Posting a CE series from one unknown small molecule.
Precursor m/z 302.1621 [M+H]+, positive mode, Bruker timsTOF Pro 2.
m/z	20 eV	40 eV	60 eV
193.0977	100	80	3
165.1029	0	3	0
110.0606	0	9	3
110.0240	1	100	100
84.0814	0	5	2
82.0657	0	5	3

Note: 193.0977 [C10H13N2O2+] is the top peak at low CE, replaced by 110.0240 [C5H4NO2+] once the energy is high.
1. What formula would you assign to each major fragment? 193.0977 C10H13N2O2+, 110.0240 C5H4NO2+
2. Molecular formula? C15H19N5O2
3. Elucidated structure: Cc1cc(C(=O)N2CCCC2Cn2cc(C3CC3)nn2)no1
4. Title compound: 4-cyclopropyl-1-{[(2S)-1-(5-methyl-1,2-oxazole-3-carbonyl)pyrrolidin-2-yl]methyl}-1H-1,2,3-triazole
